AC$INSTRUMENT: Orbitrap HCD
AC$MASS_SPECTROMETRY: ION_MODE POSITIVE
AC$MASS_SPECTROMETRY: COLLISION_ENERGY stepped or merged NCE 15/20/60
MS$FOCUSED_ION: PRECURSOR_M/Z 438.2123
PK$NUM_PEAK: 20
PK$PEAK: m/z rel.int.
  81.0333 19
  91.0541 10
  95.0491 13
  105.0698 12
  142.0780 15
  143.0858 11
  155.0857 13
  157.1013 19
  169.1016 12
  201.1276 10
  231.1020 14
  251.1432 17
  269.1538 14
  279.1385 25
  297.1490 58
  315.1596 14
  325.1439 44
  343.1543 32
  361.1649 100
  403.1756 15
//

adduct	[M+NH4]+
formula	C22H28O8
name	Teumarin
smiles	CC(=O)OCC12C(O)CC(C)C3(CC(c4ccoc4)OC3=O)C1CC(O)CC21CO1
main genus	Teucrium
